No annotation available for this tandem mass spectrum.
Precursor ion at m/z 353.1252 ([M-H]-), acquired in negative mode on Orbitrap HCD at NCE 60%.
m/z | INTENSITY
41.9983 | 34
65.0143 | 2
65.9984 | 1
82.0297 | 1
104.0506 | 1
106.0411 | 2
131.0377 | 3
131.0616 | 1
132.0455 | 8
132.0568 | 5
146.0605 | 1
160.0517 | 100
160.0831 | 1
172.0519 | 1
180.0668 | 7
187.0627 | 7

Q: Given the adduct [M-H]-, what is the neutral mass? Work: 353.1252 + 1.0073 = 354.1325 Da.
The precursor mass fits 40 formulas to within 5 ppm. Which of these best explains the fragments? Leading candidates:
C18H18N4O4 -0.9 ppm, 100%
C13H19ClN8O2 +1.5 ppm, 100%
C12H19N8O3P +2.0 ppm, 100%
Fragment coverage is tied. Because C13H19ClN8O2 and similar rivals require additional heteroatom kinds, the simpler C18H18N4O4 is chosen (-0.9 ppm; RDBE 12).
Annotated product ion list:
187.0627 C9H7N4O-, loss of C9H10O3
180.0668 C9H10NO3-, loss of C9H7N3O
160.0517 C8H6N3O-, loss of C10H11NO3
132.0568 C7H6N3-, loss of C11H11NO4
132.0455 C8H6NO-, loss of C10H11N3O3
131.0377 C8H5NO-, loss of C10H12N3O3
41.9983 CNO-, loss of C17H17N3O3; cyanate
Solution: 7-(3,5-dimethoxybenzoyl)-5,6,7,8-tetrahydropyrazolo[1,5-a]pyrido[4,3-d]pyrimidin-9(1H)-one (C18H18N4O4), SMILES COc1cc(OC)cc(C(=O)N2CCc3nc4cc[nH]n4c(=O)c3C2)c1.
